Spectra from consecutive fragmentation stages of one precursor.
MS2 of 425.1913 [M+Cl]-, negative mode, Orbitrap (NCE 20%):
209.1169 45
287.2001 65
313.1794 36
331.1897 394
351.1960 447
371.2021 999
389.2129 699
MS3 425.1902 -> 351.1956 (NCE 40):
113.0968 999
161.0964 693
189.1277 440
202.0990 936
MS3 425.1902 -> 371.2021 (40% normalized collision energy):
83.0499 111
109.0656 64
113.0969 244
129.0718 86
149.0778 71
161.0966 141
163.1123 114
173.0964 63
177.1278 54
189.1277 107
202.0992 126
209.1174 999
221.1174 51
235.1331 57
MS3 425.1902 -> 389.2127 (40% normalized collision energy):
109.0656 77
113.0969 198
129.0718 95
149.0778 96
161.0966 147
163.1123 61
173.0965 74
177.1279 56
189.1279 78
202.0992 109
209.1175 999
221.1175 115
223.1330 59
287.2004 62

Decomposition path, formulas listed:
C20H32ClF2O5- -(ClH3O)-> C20H29F2O4-
C20H32ClF2O5- -(ClH)-> C20H31F2O5-
formula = C20H32F2O5
class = Fatty Acyls / Eicosanoids
smiles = CCCCC(F)(F)C(=O)CCC1C(O)CC(=O)C1CCCCCCC(=O)O
name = Prostan-1-oic acid, 16,16-difluoro-11-hydroxy-9,15-dioxo-, (11alpha)-
